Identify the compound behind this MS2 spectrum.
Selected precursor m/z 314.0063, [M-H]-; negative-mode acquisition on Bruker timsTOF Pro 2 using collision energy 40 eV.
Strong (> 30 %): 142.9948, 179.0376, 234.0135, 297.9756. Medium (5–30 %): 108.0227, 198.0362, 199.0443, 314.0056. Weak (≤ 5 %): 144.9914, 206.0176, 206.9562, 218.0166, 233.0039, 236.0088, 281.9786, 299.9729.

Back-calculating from [M-H]-, 314.0063 + 1.0073 yields a neutral mass of 315.0136 Da.
Elemental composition C13H11ClFNO3S (+1.1 ppm, RDBE 8), picked from 77 formulas within 10 ppm.
Key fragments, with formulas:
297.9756 C12H6ClFNO3S-, loss of CH4
281.9786 C12H6ClFNO2S-, loss of methanol (CH4O)
206.9562 C6H3ClFNO2S-, loss of C7H7O
These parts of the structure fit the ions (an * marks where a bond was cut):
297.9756 *Oc1ccccc1S(=O)(=O)Nc1ccc(F)c(Cl)c1
281.9786 *c1ccccc1S(=O)(=O)Nc1ccc(F)c(Cl)c1
206.9562 *S(=O)(=O)Nc1ccc(F)c(Cl)c1
Structure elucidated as COc1ccccc1S(=O)(=O)Nc1ccc(F)c(Cl)c1; its formula is C13H11ClFNO3S.
